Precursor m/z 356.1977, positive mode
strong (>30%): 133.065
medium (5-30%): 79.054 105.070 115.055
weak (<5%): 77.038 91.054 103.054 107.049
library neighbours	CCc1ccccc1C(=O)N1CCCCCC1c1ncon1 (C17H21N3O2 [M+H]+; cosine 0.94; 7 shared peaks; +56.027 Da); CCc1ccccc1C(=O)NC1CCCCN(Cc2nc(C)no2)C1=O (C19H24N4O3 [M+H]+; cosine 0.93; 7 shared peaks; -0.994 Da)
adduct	[M+H]+
neutral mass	355.1896
formula	C20H25N3O3
fragments	133.065 C9H9O+, 115.055 C9H7+, 105.070 C8H9+, 91.054 C7H7+, 79.054 C6H7+
diagnostic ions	91.054 = benzyl/tropylium, 77.038 = phenyl
groups	amide, alcohol, benzene ring
smiles	CCc1ccccc1C(=O)NCC1CC(c2nc(C3CC3)no2)CC1O
name	N-{[(1R,2R,4S)-4-(3-cyclopropyl-1,2,4-oxadiazol-5-yl)-2-hydroxycyclopentyl]methyl}-2-ethylbenzamide
instrument	Bruker timsTOF Pro 2
collision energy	40 eV
ccs	188.1
